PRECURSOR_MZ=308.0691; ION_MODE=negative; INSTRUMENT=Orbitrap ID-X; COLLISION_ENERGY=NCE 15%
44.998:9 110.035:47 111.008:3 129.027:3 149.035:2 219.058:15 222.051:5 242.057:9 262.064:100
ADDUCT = [M+HCOO]-
FORMULA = C9H11F2N3O4
FRAGMENTS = 262.064 C9H10F2N3O4-, 219.058 C8H9F2N2O3-, 110.035 C4H4N3O-
SMILES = C1(O)C(CO)OC(n2ccc(N)nc2=O)C1(F)F
NAME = gemcitabine
MAIN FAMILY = Trichocomaceae
